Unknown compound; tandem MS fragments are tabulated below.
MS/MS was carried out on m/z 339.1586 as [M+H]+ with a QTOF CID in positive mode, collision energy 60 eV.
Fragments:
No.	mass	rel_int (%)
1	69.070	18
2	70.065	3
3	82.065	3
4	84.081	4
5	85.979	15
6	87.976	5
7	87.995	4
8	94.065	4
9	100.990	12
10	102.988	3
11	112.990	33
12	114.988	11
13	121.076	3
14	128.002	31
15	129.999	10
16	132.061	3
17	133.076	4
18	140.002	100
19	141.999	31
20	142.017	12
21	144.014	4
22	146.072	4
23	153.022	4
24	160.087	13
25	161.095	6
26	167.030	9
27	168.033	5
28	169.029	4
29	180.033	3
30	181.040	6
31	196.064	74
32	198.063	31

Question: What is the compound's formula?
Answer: C16H23ClN4O2
Question: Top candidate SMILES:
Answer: COC1CCN(C(=O)c2nc(N3CCCCC3)ncc2Cl)CC1
Question: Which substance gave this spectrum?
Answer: 5-chloro-4-(4-methoxypiperidine-1-carbonyl)-2-(piperidin-1-yl)pyrimidine
